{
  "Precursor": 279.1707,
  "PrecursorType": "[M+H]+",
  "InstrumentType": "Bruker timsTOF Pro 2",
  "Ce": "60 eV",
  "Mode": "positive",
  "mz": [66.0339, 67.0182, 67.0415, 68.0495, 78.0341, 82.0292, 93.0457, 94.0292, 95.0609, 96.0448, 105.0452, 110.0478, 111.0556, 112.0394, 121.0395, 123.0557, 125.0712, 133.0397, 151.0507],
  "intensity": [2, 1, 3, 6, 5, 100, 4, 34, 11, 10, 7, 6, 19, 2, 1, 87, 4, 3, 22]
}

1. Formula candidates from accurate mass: C15H22N2O3 (+1.4 ppm), C12H23FN2O4 (-2.7 ppm), C10H23ClN6O (+4.4 ppm), C13H27O4P (-4.6 ppm); 12 CHNOPSFCl formulas within 10 ppm
2. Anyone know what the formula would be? C15H22N2O3
3. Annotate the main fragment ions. 151.0507 C7H7N2O2+; 123.0557 C6H7N2O+; 111.0556 C5H7N2O+; 95.0609 C5H7N2+; 94.0292 C5H4NO+
4. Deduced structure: COCC(=O)Nc1ncccc1OCC1CCCCC1
5. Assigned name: N-[3-(cyclohexylmethoxy)pyridin-2-yl]-2-methoxyacetamide
